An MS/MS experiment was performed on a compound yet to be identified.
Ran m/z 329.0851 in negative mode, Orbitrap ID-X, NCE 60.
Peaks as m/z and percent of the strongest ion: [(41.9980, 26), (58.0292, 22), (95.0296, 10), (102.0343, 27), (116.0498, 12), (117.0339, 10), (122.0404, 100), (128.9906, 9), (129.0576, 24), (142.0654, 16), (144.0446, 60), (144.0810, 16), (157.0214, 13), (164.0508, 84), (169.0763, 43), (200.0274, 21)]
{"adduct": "[M-H]-", "diagnostic_ions": "41.9980 = cyanate", "formula": "C18H16ClFN2O", "rdbe": "11", "name": "N-[(3-CHLORO-4-FLUOROPHENYL)METHYL]-3-(1H-INDOL-5-YL)PROPANAMIDE", "smiles": "O=C(CCc1ccc2[nH]ccc2c1)NCc1ccc(F)c(Cl)c1"}
